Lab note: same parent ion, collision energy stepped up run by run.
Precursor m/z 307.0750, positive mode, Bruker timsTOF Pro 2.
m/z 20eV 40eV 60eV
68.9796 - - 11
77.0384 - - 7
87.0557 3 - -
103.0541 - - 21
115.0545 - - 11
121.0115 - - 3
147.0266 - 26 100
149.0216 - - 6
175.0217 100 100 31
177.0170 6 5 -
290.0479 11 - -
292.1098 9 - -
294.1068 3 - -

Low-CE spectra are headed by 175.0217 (C10H7OS+); high-CE spectra are headed by 147.0266 (C9H7S+).
- Which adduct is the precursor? [M+H]+
- Formula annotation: C14H14N2O4S
- Putative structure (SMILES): Cc1c(C(=O)NC(CC(N)=O)C(=O)O)sc2ccccc12
- Proposed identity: 3-carbamoyl-2-[(3-methyl-1-benzothiophen-2-yl)formamido]propanoic acid
